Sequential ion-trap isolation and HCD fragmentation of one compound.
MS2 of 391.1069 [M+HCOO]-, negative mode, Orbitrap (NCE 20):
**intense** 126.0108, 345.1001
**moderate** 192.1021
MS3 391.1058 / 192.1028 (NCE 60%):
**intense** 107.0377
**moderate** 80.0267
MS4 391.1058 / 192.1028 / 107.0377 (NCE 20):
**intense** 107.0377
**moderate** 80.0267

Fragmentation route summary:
C19H20ClN2O5-, minus C8H6ClNO3 gives C11H14NO2-, minus C5H9O gives C6H5NO-
Formula	C18H19ClN2O3
Smiles	O=C(Nc1ccc(Cl)cc1)Nc1cccc(OCC2CCCO2)c1
